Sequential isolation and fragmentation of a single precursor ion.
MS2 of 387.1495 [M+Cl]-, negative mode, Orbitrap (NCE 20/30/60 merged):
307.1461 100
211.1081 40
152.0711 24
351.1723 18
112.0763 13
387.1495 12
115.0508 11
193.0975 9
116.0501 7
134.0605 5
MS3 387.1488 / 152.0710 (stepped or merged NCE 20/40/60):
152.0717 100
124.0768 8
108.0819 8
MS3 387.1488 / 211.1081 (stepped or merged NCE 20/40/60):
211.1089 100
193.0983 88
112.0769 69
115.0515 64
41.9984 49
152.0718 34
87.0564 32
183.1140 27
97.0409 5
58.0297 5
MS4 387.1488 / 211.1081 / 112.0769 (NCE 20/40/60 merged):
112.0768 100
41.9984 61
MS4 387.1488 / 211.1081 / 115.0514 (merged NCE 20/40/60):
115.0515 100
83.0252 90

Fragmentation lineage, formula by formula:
C18H25ClFN2O4-, minus C10H15ClFNO2 gives C8H10NO2-
C18H25ClFN2O4-, minus C8H10ClFO gives C10H15N2O3-, minus C4H5NO2 gives C6H10NO-
C18H25ClFN2O4-, minus C8H10ClFO gives C10H15N2O3-, minus C6H8O gives C4H7N2O2-
Molecular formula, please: C18H25FN2O4
Best-matching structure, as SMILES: CC(O)C(NC(=O)C1CCCC1)C(=O)NCC(O)c1ccccc1F
